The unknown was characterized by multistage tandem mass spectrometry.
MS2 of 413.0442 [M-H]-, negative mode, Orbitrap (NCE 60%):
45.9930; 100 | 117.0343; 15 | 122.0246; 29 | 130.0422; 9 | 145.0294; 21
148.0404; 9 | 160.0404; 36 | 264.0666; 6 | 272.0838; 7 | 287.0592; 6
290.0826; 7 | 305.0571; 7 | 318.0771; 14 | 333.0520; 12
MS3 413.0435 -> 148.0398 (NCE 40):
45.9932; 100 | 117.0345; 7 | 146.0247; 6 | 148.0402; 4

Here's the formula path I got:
C19H13N2O7S- -(C11H7NO5S)-> C8H6NO2-
1. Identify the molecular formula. C19H14N2O7S
2. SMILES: O=C1C(=Cc2ccc([N+](=O)[O-])cc2)CS(=O)(=O)CC1=Cc1ccc([N+](=O)[O-])cc1
